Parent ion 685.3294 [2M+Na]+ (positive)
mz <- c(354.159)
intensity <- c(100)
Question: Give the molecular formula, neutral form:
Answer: C18H22FN3O2
Question: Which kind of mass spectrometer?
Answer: Bruker timsTOF Pro 2
Question: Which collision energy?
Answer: 20/40/60 eV combined
Question: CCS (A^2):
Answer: 251.1
